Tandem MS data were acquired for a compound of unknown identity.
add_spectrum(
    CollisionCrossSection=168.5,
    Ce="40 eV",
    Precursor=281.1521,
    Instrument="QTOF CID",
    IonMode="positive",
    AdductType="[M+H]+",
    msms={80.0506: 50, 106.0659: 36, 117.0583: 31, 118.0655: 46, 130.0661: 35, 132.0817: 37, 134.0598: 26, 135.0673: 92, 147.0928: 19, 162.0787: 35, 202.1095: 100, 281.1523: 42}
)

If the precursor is [M+H]+, then M = 281.1521 - 1.0073 = 280.1448 Da.
22 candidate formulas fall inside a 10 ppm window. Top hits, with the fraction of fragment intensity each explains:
C12H17FN6O +0.1 ppm, 100%
C14H21ClN4 -2.3 ppm, 73%
C15H16N6 +4.2 ppm, 100%
C12H20N6S -7.8 ppm, 100%
C14H20N2O4 +9.0 ppm, 77%
Rather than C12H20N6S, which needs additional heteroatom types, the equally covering C15H16N6 is selected (+4.2 ppm, RDBE 11).
Can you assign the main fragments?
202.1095 C10H12N5+, loss of C5H5N
135.0673 C6H7N4+, loss of C9H10N2
132.0817 C9H10N+, loss of C6H7N5
118.0655 C8H8N+, loss of C7H9N5
80.0506 C5H6N+, loss of C10H11N5
Putative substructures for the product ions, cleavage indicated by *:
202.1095 *C1CCCN1c1ccc2nc(C)nn2n1
135.0673 *c1ccc2nc(C)nn2n1
132.0817 *CCCC(*)c1cccnc1
118.0655 *CCC(*)c1cccnc1
Annotation: C1CCN(c2ccc3nc(C)nn3n2)C1c1cccnc1, C15H16N6
